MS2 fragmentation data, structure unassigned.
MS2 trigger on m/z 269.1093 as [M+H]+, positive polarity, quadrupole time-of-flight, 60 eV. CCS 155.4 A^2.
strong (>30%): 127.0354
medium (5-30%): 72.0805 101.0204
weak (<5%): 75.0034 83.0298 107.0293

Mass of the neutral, [M+H]+ basis: 269.1093 - 1.0073 = 268.1020 Da
24 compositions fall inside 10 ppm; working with C13H14F2N2O2 (-1.2 ppm; RDBE 7).
Identify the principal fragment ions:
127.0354 C7H5F2+, loss of C6H10N2O2
107.0293 C7H4F+, loss of C6H11FN2O2
101.0204 C5H3F2+, loss of C8H12N2O2
72.0805 C4H10N+, loss of C9H5F2NO2
Bond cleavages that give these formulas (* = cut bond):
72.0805 *NCC(=C)C
Identified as C=C(C)CNC(=O)NC1COc2cc(F)cc(F)c21 (molecular formula C13H14F2N2O2).
